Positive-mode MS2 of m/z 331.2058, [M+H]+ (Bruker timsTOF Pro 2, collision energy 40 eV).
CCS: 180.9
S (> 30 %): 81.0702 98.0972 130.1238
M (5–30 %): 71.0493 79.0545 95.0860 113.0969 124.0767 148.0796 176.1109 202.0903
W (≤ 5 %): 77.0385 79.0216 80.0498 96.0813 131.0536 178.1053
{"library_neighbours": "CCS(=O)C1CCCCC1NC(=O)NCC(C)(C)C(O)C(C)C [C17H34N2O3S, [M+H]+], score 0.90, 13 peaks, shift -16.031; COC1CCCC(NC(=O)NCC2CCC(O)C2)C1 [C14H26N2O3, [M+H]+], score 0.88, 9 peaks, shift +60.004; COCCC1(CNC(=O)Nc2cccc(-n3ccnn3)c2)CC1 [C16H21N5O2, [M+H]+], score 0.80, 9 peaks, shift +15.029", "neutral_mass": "330.1977", "formula": "C16H30N2O3S", "name": "3-[2-(ethanesulfinyl)cyclohexyl]-1-[2-(oxan-2-yl)ethyl]urea", "smiles": "CCS(=O)C1CCCCC1NC(=O)NCCC1CCCCO1"}
